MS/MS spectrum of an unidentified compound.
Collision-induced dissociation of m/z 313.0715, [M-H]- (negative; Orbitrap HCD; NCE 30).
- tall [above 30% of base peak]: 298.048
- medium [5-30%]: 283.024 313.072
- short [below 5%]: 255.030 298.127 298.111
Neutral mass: 314.0790. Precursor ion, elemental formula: C17H13O6-. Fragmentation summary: 298.048 C16H10O6-; 283.024 C15H7O6-. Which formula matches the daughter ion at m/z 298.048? C16H10O6-. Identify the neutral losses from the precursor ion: CH3 (a methyl radical) to 298.048. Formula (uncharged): C17H14O6. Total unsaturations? 11. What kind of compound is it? Phenylpropanoids and polyketides > Flavonoids. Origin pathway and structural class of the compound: Shikimates and Phenylpropanoids; Flavonoids. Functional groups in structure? phenol; methoxy; benzene ring. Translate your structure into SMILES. COc1cc(O)c2c(=O)c(OC)c(-c3ccc(O)cc3)oc2c1. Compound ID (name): Kumatakenin. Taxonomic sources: Glycyrrhiza glabra, Chiliadenus iphionoides, among others.
